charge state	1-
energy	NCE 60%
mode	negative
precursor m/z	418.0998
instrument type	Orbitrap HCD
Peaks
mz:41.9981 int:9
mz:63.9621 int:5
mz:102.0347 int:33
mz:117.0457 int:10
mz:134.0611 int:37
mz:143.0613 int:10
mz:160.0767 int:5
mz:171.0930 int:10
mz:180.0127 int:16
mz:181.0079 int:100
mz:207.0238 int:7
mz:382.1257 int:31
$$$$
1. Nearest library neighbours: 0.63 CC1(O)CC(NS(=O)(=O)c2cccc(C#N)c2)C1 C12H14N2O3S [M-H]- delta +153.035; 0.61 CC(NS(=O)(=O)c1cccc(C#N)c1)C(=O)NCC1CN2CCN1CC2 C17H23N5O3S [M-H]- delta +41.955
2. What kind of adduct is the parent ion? [M+Cl]-
3. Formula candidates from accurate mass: C20H21N3O3S (+0.1 ppm), C16H24ClF2NO5 (-1.8 ppm), C15H21F4N3O2S (+3.5 ppm), C12H25F3NO7P (-4.4 ppm); 61 CHNOPSFCl formulas within 5 ppm
4. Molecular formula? C20H21N3O3S
5. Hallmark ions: 41.9981 = cyanate
6. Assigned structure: C(=O)(c1ccc(C)cc1)N1CCC(N=C2NS(=O)(=O)c3ccccc32)CC1
